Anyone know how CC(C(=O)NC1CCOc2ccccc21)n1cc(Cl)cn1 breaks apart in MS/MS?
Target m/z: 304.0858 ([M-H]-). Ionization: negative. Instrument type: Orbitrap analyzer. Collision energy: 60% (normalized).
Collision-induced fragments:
Intense (30-100%) at m/z 100.9907 [C3H2ClN2-] 120.0450 [C7H6NO-] 93.0340 [C6H5O-] 118.0295 [C7H4NO-].
